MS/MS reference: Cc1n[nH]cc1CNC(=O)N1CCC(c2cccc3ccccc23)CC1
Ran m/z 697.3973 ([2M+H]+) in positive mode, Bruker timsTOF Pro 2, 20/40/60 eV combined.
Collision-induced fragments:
BEGIN PEAKS
x=238.124 y=65 <C16H16NO+>
x=317.163 y=108
x=349.202 y=999 <C21H25N4O+>
END PEAKS
